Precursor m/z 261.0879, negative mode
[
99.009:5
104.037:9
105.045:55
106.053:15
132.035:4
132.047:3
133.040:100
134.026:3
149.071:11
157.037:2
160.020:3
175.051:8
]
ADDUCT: [M-H]-
CANDIDATE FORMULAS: C13H14N2O4 (-0.7 ppm), C10H18ClF3O2 (+1.7 ppm), C12H19ClO4 (-7.7 ppm), C11H19FN2S2 (-8.4 ppm); 21 CHNOPSFCl formulas within 10 ppm
FORMULA: C13H14N2O4
FRAGMENTS: 133.040 C7H5N2O-, 132.035 C7H4N2O-, 105.045 C6H5N2-, 99.009 C4H3O3-
SMILES: CC(=O)Nc1ccc(N2CC(C(=O)O)CC2=O)cc1
INSTRUMENT: Bruker timsTOF Pro 2
COLLISION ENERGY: 60 eV
CCS: 189.9
